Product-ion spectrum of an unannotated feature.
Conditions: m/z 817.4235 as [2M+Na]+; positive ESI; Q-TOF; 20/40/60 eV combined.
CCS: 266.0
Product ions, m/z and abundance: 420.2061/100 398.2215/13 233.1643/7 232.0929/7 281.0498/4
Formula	C23H28FN3O2
Smiles	O=C(CCc1ccccc1)N1CCCN(C(=O)NCCc2ccc(F)cc2)CC1
